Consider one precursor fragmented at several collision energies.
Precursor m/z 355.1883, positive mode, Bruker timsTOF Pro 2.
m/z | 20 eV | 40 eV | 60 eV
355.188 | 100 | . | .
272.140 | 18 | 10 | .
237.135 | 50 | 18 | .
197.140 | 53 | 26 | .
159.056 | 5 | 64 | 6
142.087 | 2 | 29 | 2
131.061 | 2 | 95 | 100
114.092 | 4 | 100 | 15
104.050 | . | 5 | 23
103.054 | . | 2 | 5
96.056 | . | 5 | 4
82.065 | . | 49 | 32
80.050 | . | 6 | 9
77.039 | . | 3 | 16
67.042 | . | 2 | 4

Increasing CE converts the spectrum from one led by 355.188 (C18H23N6O2+) to one led by 131.061 (C8H7N2+).
Q: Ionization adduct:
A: [M+H]+
Q: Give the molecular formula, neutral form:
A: C18H22N6O2
Q: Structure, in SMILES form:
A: c1(N)ccn(CC2CC(OC)CN2C(=O)Cn2cc3ccccc3n2)n1
